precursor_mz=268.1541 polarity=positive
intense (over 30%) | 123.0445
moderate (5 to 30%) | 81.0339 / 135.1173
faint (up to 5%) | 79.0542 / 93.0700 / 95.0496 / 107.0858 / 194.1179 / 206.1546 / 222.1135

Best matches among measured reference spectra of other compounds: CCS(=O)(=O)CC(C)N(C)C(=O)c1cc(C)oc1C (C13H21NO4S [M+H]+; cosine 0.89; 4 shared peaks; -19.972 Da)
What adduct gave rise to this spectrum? [M+H]+
Candidate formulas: C14H21NO4 (-0.9 ppm), C7H21N7O2S (-3.4 ppm), C15H22FNS (+4.2 ppm), C7H18FN7O3 (+4.9 ppm), C11H22FNO5 (-5.2 ppm); 12 CHNOPSFCl formulas within 10 ppm
What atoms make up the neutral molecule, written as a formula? C14H21NO4
Major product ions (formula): 194.1179 C11H16NO2+, 123.0445 C7H7O2+, 81.0339 C5H5O+
Structure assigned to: ethyl 2-[1-(2,5-dimethylfuran-3-yl)-N-methylformamido]-2-methylpropanoate
Structure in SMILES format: CCOC(=O)C(C)(C)N(C)C(=O)c1cc(C)oc1C
Instrument: Bruker timsTOF Pro 2
Energy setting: stepped 20/40/60 eV
Collision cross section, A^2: 159.9
